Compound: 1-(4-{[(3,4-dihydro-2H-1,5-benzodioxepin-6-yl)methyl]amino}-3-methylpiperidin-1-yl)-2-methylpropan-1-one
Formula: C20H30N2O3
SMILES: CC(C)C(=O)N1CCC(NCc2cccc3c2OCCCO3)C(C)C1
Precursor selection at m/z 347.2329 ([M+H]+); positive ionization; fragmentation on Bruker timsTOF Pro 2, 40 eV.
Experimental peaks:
79.0546 2 C6H7+
107.0497 6 C7H7O+
117.0706 6 C9H9+
123.0445 2 C7H7O2+
135.0447 39 C8H7O2+
135.0816 3 C9H11O+
163.0760 100 C10H11O2+
